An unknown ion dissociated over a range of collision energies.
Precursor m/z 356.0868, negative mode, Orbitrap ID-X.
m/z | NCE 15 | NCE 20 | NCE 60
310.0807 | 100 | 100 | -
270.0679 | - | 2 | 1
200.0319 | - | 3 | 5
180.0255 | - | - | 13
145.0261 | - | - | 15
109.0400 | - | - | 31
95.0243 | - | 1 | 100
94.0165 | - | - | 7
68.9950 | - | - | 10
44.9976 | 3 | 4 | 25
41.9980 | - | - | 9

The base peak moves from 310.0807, C14H11F3N3O2-, at the lowest energy to 95.0243, C4H3N2O-, at the highest.
ADDUCT: [M+HCOO]-
FRAGMENTS: 310.0807 C14H11F3N3O2-, 109.0400 C5H5N2O-, 95.0243 C4H3N2O-
FORMULA: C14H12F3N3O2
SMILES: COc1ncc(C(=O)NCc2ccccc2C(F)(F)F)cn1
NAME: 2-METHOXY-N-{[2-(TRIFLUOROMETHYL)PHENYL]METHYL}PYRIMIDINE-5-CARBOXAMIDE
